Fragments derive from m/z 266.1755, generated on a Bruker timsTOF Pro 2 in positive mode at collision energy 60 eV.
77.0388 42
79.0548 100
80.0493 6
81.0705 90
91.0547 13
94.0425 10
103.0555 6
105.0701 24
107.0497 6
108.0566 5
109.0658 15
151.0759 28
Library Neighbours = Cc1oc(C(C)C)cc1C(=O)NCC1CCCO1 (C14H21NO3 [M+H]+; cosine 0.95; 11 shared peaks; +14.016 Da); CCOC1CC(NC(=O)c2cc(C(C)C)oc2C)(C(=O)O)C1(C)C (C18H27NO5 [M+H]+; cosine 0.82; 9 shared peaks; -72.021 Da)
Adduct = [M+H]+
Candidate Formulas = C8H23N7OS (-1.0 ppm), C15H23NO3 (+1.6 ppm), C13H25F2NS (+2.4 ppm), C10H24ClN5O (+4.8 ppm), C13H20FN5 (-7.7 ppm); 8 CHNOPSFCl formulas within 10 ppm
Formula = C15H23NO3
Fragments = 81.0705 C6H9+, 79.0548 C6H7+, 77.0388 C6H5+
Smiles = Cc1oc(C(C)C)cc1C(=O)N(C)CC1(O)CCC1
